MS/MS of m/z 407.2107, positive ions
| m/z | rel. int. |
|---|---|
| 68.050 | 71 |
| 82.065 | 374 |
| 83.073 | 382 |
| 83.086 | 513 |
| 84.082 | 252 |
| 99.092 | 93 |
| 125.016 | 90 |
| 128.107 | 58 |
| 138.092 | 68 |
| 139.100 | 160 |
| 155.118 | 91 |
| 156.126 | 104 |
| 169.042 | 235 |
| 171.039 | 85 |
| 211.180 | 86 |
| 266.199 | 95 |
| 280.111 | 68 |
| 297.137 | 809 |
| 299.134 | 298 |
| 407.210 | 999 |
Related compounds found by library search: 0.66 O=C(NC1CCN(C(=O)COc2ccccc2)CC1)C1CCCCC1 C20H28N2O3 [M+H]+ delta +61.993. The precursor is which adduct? [M+H]+. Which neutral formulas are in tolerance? C22H31ClN2O3 (+2.7 ppm), C22H31ClF4 (-4.0 ppm), C18H32F5O2P (-6.4 ppm), C19H33Cl2FN4 (-7.9 ppm); 95 CHNOPSFCl formulas within 10 ppm. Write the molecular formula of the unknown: C22H31ClN2O3. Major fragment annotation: 297.137 C15H22ClN2O2+; 83.086 C6H11+; 83.073 C5H9N+. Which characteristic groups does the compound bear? amide, benzene ring, piperidine, aryl chloride. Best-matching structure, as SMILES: Cc1cc(Cl)ccc1OC(C)C(=O)N1CCC(NC(=O)C2CCCCC2)CC1. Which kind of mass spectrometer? Bruker timsTOF Pro 2. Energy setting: 20/40/60 eV combined. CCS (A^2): 199.6.
